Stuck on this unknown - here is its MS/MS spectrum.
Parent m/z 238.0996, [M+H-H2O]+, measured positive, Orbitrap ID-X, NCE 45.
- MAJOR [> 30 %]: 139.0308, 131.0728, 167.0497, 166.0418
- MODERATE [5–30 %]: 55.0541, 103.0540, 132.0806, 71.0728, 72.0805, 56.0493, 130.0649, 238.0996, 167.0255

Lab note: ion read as [M+H-H2O]+, so M = 238.0996 + 17.0033 = 255.1029 Da.
10 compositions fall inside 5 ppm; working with C13H18ClNO2 (+1.1 ppm; RDBE 5).
Can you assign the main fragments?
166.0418 C9H9ClN+, loss of C4H8O
139.0308 C8H8Cl+, loss of C5H9NO
132.0806 C9H10N+, loss of C4H7ClO
131.0728 C9H9N+, loss of C4H8ClO
103.0540 C8H7+, loss of C5H10ClNO
71.0728 C4H9N+, loss of C9H8ClO
55.0541 C4H7+, loss of C9H10ClNO
Annotated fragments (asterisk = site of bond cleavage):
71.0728 *CC(C)(C)N*
55.0541 *CC(*)(C)C
Which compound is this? hydroxybupropion, C13H18ClNO2, SMILES CC(NC(C)(C)CO)C(=O)c1cccc(Cl)c1.
Into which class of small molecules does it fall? Organic oxygen compounds > Organooxygen compounds > Carbonyl compounds
